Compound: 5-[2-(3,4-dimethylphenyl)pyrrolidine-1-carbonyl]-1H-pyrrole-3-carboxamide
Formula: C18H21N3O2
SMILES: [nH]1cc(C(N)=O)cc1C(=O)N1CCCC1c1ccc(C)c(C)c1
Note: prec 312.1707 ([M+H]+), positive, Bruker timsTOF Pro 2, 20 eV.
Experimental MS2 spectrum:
70.066, 13 <C4H8N+> | 133.065, 5 | 137.035, 14 <C6H5N2O2+> | 159.118, 65 <C12H15+> | 166.062, 3 <C7H8N3O2+> | 176.144, 100 <C12H18N+> | 202.123, 2 <C13H16NO+> | 206.093, 28 <C10H12N3O2+> | 312.172, 76 <C18H22N3O2+>
